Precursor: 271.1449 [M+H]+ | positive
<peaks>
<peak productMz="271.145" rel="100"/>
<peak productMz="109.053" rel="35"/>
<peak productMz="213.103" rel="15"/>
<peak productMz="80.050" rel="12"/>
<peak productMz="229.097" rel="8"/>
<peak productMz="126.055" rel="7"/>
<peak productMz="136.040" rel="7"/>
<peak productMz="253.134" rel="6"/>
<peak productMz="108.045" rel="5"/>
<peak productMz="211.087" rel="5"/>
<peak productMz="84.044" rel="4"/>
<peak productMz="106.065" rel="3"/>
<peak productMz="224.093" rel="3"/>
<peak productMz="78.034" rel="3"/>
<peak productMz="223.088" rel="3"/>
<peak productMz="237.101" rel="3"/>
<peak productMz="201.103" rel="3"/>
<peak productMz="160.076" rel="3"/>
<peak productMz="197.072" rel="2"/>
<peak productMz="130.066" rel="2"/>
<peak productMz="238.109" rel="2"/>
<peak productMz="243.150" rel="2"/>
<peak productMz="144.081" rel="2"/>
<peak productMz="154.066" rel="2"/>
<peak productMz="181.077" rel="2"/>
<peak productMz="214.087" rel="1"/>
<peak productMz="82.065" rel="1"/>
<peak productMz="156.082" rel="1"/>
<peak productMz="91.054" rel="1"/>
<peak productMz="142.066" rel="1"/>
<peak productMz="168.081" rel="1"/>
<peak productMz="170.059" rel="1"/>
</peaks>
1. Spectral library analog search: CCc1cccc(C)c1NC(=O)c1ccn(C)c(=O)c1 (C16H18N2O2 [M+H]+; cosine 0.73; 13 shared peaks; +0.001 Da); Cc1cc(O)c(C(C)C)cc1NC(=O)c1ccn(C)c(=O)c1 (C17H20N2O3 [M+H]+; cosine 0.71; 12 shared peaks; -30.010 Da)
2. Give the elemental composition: C16H18N2O2
3. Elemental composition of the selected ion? C16H19N2O2+
4. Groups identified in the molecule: amide; benzene ring; pyridine
5. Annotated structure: CCCc1ccccc1NC(=O)c1ccn(C)c(=O)c1
6. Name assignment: 1-methyl-2-oxo-N-(2-propylphenyl)-1,2-dihydropyridine-4-carboxamide
7. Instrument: Bruker timsTOF Pro 2
8. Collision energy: stepped 20/40/60 eV
9. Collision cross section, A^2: 167.1
